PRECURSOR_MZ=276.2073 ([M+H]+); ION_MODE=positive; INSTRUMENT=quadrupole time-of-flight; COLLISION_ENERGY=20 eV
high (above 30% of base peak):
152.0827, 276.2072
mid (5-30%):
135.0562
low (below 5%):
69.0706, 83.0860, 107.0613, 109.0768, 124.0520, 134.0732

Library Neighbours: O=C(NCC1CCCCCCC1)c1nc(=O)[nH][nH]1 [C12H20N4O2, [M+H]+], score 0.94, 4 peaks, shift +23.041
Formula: C16H25N3O
Smiles: CCCCC1CCCC1NC(=O)c1c[nH]nc1C1CC1
